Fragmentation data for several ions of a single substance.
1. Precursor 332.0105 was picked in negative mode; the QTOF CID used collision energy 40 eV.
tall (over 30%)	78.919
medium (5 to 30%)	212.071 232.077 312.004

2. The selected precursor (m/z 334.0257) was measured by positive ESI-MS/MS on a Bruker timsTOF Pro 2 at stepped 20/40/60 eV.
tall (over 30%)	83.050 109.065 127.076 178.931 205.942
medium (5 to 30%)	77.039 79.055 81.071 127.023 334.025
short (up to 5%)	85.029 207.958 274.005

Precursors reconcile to 333.0178 from 332.0105 as [M-H]-, 333.0184 from 334.0257 as [M+H]+.
Q: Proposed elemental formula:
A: C13H14BrF2NO2
Q: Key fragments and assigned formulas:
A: from the [M-H]- precursor, 312.004 C13H12BrFNO2-; 232.077 C13H11FNO2-; 212.071 C13H10NO2-; 78.919 Br-
Q: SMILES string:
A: C1(CCC(=O)Nc2cc(Br)c(F)cc2F)CCOC1
Q: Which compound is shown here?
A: N-(5-bromo-2,4-difluorophenyl)-3-(oxolan-3-yl)propanamide
